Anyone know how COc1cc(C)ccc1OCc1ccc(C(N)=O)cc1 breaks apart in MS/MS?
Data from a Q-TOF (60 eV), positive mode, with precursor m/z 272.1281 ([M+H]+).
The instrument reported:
77.039; 1000
79.054; 933
91.055; 878
108.058; 796
165.071; 616
152.062; 564
107.050; 549
211.074; 301
106.066; 295
136.053; 223
141.071; 186
90.048; 168
Collision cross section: 172.6
